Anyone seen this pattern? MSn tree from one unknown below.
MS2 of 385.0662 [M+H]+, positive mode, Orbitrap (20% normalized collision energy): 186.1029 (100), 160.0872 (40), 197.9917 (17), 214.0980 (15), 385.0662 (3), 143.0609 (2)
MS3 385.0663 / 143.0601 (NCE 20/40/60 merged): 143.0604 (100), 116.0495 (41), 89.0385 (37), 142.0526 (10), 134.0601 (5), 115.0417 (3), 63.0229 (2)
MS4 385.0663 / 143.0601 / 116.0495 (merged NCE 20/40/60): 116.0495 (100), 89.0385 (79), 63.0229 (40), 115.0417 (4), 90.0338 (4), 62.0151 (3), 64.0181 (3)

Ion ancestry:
C18H18BrN4O+, minus C9H11BrN2O gives C9H7N2+, minus CHN gives C8H6N+
- Elemental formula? C18H17BrN4O
- What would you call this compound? 2-(4-bromoanilino)-N'-(1H-indol-3-ylmethylene)propanohydrazide
- Elucidated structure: [nH]1cc(C=NNC(=O)C(C)Nc2ccc(Br)cc2)c2ccccc12
